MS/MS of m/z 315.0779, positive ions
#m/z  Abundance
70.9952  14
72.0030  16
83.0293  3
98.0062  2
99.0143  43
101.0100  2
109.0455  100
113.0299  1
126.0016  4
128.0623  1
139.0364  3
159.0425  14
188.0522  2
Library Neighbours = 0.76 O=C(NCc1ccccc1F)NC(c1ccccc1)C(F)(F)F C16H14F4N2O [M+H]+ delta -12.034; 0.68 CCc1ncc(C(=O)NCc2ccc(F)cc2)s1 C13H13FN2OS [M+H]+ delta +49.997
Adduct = [M+H]+
Formula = C14H13F3N2OS
Fragments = 159.0425 C8H6F3+; 126.0016 C5H4NOS+
Groups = amide; benzene ring; thiazole; trifluoromethyl
Smiles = Cc1ncsc1C(=O)N(C)C(c1ccccc1)C(F)(F)F
Name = N,4-dimethyl-N-(2,2,2-trifluoro-1-phenylethyl)-1,3-thiazole-5-carboxamide
Instrument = Bruker timsTOF Pro 2
Collision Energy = 60 eV
Ccs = 166.6
